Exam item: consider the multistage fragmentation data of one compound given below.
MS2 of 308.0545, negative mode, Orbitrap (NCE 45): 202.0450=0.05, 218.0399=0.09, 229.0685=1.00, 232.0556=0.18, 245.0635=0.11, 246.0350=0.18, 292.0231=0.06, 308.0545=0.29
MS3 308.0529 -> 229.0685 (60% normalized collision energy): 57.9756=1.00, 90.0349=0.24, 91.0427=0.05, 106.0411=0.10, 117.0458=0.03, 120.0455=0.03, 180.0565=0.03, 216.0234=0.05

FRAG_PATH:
C13H14N3O2S2- -(CH3O2S)-> C12H11N3S-
Adduct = [M-H]-
Formula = C13H15N3O2S2
Smiles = c1(Nc2nc(SC)ncc2C)ccc(S(C)(=O)=O)cc1
